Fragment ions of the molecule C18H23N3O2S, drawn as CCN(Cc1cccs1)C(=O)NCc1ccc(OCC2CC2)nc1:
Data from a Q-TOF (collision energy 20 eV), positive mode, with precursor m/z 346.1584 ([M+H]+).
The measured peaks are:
346.1588 : 28, 294.1090 : 7, 292.1121 : 100, 239.1217 : 3, 205.0978 : 6
185.0751 : 16, 168.0488 : 2, 162.0919 : 3, 151.0510 : 6, 108.0446 : 4
101.0710 : 3, 97.0109 : 2
CCS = 186.7
